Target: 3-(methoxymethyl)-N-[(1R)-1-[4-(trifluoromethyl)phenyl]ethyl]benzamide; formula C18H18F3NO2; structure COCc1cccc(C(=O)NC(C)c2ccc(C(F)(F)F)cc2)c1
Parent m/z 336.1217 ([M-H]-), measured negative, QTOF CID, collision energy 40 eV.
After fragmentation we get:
m=121.065 h=6 [C8H9O-]
m=145.028 h=100 [C7H4F3-]
m=190.087 h=4 [C11H12NO2-]
m=194.041 h=3
m=199.025 h=16 [C9H4F3NO-]
m=214.048 h=4
m=321.099 h=17 [C17H14F3NO2-]
CCS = 183.8
